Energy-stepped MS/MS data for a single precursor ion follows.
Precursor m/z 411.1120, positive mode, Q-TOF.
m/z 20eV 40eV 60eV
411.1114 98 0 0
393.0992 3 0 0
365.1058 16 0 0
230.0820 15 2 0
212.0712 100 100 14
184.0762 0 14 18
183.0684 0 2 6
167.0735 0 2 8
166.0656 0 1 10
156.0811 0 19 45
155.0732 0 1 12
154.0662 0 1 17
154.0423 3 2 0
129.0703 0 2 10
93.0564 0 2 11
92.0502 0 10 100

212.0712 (C13H10NO2+) rules the low-energy spectrum, and 92.0502 (C6H6N+) rules the high-energy one.
Question: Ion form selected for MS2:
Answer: [M+H]+
Question: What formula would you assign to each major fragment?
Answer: 365.1058 C21H18ClN2O2+, 212.0712 C13H10NO2+, 184.0762 C12H10NO+, 156.0811 C11H10N+, 155.0732 C11H9N+, 154.0662 C11H8N+, 92.0502 C6H6N+
Question: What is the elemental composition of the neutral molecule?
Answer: C22H19ClN2O4
Question: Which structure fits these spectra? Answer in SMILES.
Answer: O=C(NC(Cc1ccccc1Cl)C(=O)O)c1cccc(OCc2cccnc2)c1
